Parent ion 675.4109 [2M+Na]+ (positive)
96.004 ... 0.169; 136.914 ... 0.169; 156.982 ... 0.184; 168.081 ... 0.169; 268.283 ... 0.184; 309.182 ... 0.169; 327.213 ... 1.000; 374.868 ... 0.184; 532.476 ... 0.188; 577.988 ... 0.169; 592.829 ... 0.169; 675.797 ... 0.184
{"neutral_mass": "326.2107", "formula": "C19H26N4O", "fragments": "168.081 C12H10N+", "smiles": "CC(C)C1CCCN(C(=O)Cc2ccc(-n3cnnc3)cc2)CC1", "instrument": "Bruker timsTOF Pro 2", "collision_energy": "20/40/60 eV combined", "ccs": "261.5"}
